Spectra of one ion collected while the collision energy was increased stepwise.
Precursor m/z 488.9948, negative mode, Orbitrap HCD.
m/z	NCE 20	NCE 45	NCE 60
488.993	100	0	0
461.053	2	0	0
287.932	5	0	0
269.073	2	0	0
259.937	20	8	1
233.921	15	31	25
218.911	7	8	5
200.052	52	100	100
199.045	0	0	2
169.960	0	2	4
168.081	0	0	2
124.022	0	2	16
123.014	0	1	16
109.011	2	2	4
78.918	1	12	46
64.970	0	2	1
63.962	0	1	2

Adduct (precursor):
[M-H]-
Propose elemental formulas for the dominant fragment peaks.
124.022 C6H6NS-, 123.014 C6H5NS-, 78.918 Br-
Empirical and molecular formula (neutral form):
C21H19BrN2O3S2
Give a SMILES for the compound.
CC(NS(=O)(=O)c1ccc(Br)cc1)C(=O)Nc1ccccc1Sc1ccccc1
